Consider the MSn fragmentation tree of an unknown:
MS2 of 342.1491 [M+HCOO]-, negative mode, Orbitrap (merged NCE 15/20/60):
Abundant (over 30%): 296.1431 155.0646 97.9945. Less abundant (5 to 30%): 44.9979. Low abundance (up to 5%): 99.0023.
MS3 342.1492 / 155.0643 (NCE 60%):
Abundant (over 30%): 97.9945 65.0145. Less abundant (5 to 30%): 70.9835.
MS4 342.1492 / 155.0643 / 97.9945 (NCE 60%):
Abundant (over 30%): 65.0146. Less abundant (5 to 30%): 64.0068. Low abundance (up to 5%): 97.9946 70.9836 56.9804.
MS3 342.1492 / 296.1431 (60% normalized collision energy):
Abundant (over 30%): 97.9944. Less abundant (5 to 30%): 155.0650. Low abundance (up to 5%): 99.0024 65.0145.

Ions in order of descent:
C15H24N3O4S-, minus C8H13NO4 gives C7H11N2S-, minus C4H9 gives C3H2N2S-
C15H24N3O4S-, minus CH2O2 gives C14H22N3O2S-
formula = C14H23N3O2S
smiles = CC(C)(C)c1cnc(NC(=O)NC2CC(O)C2(C)C)s1
name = 1-(5-tert-butyl-1,3-thiazol-2-yl)-3-(3-hydroxy-2,2-dimethylcyclobutyl)urea
